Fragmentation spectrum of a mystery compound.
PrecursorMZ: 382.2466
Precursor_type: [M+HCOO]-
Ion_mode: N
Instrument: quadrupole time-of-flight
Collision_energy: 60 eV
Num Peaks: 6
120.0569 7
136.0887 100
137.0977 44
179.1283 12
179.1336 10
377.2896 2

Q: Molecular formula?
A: C17H31N5O2
Q: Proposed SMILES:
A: CCC(CC)(CNC(=O)N1CCn2c(C(C)C)nnc2C1C)OC
Q: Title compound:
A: N-(2-ethyl-2-methoxybutyl)-8-methyl-3-(propan-2-yl)-5H,6H,7H,8H-[1,2,4]triazolo[4,3-a]pyrazine-7-carboxamide
